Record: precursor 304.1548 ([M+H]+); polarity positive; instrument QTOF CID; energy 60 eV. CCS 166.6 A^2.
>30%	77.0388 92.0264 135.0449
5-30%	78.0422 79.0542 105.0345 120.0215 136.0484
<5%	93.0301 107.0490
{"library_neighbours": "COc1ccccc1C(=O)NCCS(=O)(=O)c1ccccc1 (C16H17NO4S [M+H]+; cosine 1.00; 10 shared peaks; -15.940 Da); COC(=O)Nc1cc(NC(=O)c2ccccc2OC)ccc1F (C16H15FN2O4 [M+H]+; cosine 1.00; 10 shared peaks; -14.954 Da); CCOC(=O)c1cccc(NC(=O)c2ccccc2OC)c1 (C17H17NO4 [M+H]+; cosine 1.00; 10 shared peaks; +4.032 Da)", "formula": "C17H21NO4", "diagnostic_ions": "135.0449 = methylenedioxybenzyl or methoxybenzoyl; 105.0345 = benzoyl; 77.0388 = phenyl", "smiles": "COc1ccccc1C(=O)N1C(C(=O)O)CC2CCCCC21"}
